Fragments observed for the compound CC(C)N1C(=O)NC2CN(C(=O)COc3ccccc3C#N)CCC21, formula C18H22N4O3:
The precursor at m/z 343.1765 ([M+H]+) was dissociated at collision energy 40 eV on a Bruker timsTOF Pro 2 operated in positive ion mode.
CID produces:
LESS ABUNDANT (5-30%) at m/z 95.0736 [C6H9N+], 110.0480 [C5H6N2O+], 137.0714 [C7H9N2O+], 142.0982 [C6H12N3O+], 154.0979 [C7H12N3O+].
ABUNDANT (30-100%) at m/z 82.0657 [C5H8N+], 125.0715 [C6H9N2O+], 132.0448 [C8H6NO+], 160.0400 [C9H6NO2+], 168.0776 [C7H10N3O2+], 241.0986 [C14H13N2O2+], 301.1306 [C15H17N4O3+].
